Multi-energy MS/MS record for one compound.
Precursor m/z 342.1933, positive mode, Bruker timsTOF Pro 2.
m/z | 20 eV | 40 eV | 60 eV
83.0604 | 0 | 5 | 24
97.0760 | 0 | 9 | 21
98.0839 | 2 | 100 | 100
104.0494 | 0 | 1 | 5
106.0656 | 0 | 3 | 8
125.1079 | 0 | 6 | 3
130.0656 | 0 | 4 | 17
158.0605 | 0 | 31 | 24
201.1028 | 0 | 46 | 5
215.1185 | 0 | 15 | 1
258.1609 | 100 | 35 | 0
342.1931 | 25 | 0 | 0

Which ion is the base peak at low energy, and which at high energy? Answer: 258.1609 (C15H20N3O+) and 98.0839 (C5H10N2+), respectively.
State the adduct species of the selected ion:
[M+H]+
What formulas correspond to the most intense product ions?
258.1609 C15H20N3O+, 215.1185 C13H15N2O+, 201.1028 C12H13N2O+, 158.0605 C10H8NO+, 130.0656 C9H8N+, 98.0839 C5H10N2+, 97.0760 C5H9N2+, 83.0604 C4H7N2+
Suggest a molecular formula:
C18H23N5O2
Compound:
3-{4-[(5-methyl-1,3,4-oxadiazol-2-yl)methyl]piperazin-1-yl}-1-phenylpyrrolidin-2-one
Compound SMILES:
Cc1nnc(CN2CCN(C3CCN(c4ccccc4)C3=O)CC2)o1
